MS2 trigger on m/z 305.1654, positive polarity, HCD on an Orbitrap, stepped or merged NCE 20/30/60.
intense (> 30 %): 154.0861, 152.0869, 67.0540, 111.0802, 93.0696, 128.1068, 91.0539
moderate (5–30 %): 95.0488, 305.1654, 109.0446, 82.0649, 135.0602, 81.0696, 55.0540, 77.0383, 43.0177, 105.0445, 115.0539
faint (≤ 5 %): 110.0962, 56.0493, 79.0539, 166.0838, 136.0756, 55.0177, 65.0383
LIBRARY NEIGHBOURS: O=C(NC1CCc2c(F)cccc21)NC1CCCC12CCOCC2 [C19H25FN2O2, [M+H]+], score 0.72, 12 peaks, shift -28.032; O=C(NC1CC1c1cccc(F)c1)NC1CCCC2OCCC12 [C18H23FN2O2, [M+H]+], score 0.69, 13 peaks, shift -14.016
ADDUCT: [M+H]+
NEUTRAL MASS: 304.1587
CANDIDATE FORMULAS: C17H21FN2O2 (-1.9 ppm), C10H18F2N8O (+3.2 ppm), C10H21FN8S (-4.2 ppm), C19H25ClO (-4.2 ppm); 14 CHNOPSFCl formulas within 5 ppm
FORMULA: C17H21FN2O2
RDBE: 8
SMILES: O=C(NC1CC1c1cccc(F)c1)N1C2CCC1C(CO)C2
NAME: N-[2-(3-fluorophenyl)cyclopropyl]-2-(hydroxymethyl)-7-azabicyclo[2.2.1]heptane-7-carboxamide
